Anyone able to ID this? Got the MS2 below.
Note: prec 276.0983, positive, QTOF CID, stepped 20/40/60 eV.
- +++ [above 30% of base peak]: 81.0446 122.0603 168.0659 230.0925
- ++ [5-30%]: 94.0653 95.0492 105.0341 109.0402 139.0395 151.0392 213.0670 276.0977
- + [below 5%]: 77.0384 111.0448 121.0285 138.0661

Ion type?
[M+H]+
Q: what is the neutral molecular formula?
C13H13N3O4
Suggested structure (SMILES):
O=C(O)C1c2ccoc2CCN1C(=O)Cc1ccn[nH]1
